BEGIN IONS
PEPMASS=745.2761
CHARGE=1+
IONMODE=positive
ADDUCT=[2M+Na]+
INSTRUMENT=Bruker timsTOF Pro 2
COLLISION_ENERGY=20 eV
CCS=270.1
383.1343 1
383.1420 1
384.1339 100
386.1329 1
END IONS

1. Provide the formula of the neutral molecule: C18H20FN3O4
